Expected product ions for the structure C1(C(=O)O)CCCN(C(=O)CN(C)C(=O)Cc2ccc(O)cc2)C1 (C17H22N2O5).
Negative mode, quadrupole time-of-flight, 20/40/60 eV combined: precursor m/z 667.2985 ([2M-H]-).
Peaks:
      m/z       int Annotation
  128.072        75 C6H10NO2-
  155.119        36 C8H15N2O-
  199.109       329 C9H15N2O3-
  204.067        74 C11H10NO3-
  289.156        22 C16H21N2O3-
  333.146       999 C17H21N2O5-
Ion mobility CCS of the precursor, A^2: 249.6
